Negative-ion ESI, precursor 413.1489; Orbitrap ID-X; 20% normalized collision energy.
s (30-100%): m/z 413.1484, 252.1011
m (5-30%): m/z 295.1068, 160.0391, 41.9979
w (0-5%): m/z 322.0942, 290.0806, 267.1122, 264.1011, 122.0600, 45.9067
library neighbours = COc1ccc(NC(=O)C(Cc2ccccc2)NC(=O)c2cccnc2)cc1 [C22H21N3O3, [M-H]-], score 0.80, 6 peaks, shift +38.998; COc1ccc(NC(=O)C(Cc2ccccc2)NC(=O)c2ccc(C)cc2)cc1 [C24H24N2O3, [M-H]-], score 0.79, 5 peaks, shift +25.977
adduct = [M-H]-
candidate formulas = C16H29F2N2O4PS (+1.9 ppm), C18H32Cl2O6 (-3.4 ppm), C25H22N2O4 (-4.3 ppm); 77 CHNOPSFCl formulas within 5 ppm
formula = C25H22N2O4
fragments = 295.1068 C17H15N2O3-; 290.0806 C18H12NO3-; 252.1011 C16H14NO2-; 160.0391 C9H6NO2-; 41.9979 CNO-
smiles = COc1cccc(NC(=O)C(Cc2ccccc2)NC(=O)c2cc3ccccc3o2)c1
name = EiM08-08779
